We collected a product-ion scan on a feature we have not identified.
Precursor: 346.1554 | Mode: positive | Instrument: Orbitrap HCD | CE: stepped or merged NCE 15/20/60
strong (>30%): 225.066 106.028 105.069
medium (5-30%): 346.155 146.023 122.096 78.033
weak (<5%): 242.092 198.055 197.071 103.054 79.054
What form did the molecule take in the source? [M+H]+. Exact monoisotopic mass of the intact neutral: 345.1477. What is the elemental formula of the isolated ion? C21H20N3O2+. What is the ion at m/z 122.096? C8H12N+. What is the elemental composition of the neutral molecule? C21H19N3O2. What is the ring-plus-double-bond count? 14. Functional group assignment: amide; benzene ring; pyridine. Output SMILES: CC(NC(=O)c1ccccc1NC(=O)c1cccnc1)c1ccccc1. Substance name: N-(2-{[(1-phenylethyl)amino]carbonyl}phenyl)nicotinamide.
